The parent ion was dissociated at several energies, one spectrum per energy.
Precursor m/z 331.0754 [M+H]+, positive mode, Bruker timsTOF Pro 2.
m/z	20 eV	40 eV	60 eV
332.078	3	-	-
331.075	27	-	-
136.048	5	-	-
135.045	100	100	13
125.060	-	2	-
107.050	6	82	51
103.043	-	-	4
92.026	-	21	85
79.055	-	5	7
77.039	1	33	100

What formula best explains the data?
C16H14N2O4S
Identify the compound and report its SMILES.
COc1cccc(-c2nc(-c3ccc(S(C)(=O)=O)cc3)no2)c1
